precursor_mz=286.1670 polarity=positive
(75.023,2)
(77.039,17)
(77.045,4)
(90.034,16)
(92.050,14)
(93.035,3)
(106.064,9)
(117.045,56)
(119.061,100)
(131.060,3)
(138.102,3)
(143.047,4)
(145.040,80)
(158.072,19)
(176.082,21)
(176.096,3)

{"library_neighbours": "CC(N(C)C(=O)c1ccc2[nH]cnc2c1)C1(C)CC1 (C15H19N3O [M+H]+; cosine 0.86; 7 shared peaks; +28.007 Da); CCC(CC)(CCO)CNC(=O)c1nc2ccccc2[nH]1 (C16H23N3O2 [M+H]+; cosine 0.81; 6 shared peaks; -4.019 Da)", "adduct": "[M+H]+", "neutral_mass": "285.1590", "formula": "C15H19N5O", "fragments": "106.064 C7H8N+, 92.050 C6H6N+, 77.039 C6H5+", "groups": "amide; benzene ring", "smiles": "c1ccc(C(=O)N(C)C2CCCCC2)cc1-n1cnnn1", "instrument": "Bruker timsTOF Pro 2", "collision_energy": "40 eV", "ccs": "243.8"}
